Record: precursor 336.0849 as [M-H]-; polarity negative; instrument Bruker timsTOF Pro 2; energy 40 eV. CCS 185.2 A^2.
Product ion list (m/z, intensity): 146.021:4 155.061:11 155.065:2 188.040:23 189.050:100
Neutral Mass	337.0919
Precursor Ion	C15H18N3O2S2-
Fragments	189.050 C10H9N2S-, 188.040 C10H8N2S-
Formula	C15H19N3O2S2
Rdbe	8
Groups	urea; benzene ring; thiazole
Smiles	Cc1ccccc1-c1cnc(NC(=O)NC(C)CS(C)=O)s1
Name	3-(1-methanesulfinylpropan-2-yl)-1-[5-(2-methylphenyl)-1,3-thiazol-2-yl]urea
